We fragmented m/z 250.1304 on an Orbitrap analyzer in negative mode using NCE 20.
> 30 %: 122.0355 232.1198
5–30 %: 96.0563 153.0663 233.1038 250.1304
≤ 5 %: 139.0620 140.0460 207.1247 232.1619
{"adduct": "[M-H]-", "formula": "C11H17N5O2", "smiles": "Cc1nc(CC(=O)N2CCCCC2C(N)=O)n[nH]1"}
